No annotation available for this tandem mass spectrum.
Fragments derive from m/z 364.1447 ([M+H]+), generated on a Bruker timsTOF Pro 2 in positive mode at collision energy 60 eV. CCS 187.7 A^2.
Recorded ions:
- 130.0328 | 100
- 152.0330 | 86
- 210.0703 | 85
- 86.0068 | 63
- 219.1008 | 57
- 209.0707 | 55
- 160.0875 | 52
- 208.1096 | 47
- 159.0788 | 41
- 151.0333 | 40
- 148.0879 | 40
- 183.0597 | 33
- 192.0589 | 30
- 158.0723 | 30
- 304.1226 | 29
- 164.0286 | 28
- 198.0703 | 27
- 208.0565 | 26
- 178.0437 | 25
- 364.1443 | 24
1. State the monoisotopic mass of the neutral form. 363.1365
2. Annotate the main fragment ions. 304.1226 C14H18N5OS+; 183.0597 C8H11N2OS+; 151.0333 C7H7N2S+
3. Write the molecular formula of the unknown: C16H21N5O3S
4. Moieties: ester, methoxy, aniline nitrogen, morpholine, thiazole
5. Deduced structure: COC(=O)C1CCc2nnc(-c3sc(N4CCOCC4)nc3C)n2C1
